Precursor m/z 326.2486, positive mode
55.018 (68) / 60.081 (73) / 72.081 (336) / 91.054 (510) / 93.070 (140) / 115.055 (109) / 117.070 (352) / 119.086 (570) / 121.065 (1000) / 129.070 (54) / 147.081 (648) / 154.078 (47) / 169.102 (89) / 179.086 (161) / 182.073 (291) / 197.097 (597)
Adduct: [M+H]+
Candidate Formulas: C14H33ClFN5 (+1.4 ppm), C22H31NO (+2.3 ppm), C12H29F2N7O (+3.6 ppm); 6 CHNOPSFCl formulas within 5 ppm
Formula: C22H31NO
Precursor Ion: C22H32NO+
Fragments: 197.097 C14H13O+; 182.073 C13H10O+; 147.081 C10H11O+; 121.065 C8H9O+; 119.086 C9H11+; 117.070 C9H9+; 91.054 C7H7+; 72.081 C4H10N+
Diagnostic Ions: 91.054 = benzyl/tropylium
Class: Diphenylmethanes
Smiles: Cc1ccc(O)c(C(CCN(C(C)C)C(C)C)c2ccccc2)c1
Name: tolterodine
Instrument: Orbitrap ID-X
Collision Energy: NCE 60
